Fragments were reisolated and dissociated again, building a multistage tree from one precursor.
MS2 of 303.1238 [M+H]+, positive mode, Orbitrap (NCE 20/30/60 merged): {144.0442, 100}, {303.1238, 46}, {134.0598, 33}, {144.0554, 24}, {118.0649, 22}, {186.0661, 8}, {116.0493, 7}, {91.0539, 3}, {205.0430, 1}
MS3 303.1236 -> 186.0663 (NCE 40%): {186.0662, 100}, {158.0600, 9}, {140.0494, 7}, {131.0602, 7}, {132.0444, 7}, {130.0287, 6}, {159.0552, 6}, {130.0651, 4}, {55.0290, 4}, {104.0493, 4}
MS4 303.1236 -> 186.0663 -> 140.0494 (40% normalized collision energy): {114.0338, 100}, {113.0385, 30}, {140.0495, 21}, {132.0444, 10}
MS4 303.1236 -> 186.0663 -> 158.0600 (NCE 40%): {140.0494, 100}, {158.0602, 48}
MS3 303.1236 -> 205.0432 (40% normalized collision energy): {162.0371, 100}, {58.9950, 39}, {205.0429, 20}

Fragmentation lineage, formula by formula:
C18H15N4O+ -(C8H7N)-> C10H8N3O+ -(H2N2O)-> C10H6N+
C18H15N4O+ -(C8H7N)-> C10H8N3O+ -(N2)-> C10H8NO+
Q: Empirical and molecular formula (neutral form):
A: C18H14N4O
Q: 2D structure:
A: c1cc(C(=O)Nc2cn[nH]c2-c2ccccc2)cc2cc[nH]c12
